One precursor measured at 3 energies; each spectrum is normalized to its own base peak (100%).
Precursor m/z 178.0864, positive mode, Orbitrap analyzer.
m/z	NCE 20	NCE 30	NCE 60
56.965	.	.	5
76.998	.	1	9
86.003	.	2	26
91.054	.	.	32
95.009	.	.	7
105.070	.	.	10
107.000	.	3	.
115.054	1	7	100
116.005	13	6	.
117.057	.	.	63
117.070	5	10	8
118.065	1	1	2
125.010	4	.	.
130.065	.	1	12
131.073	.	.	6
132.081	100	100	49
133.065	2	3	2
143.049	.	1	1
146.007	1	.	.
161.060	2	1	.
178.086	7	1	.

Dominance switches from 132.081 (C9H10N+) to 115.054 (C9H7+) across the collision energy range.
1. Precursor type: [M+H]+
2. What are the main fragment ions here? 132.081 C9H10N+, 130.065 C9H8N+, 117.057 C8H7N+, 115.054 C9H7+, 105.070 C8H9+, 91.054 C7H7+
3. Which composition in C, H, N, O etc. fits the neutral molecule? C10H11NO2
4. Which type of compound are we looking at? Carboxylic acids and derivatives
5. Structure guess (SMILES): NC1(C(=O)O)Cc2ccccc2C1
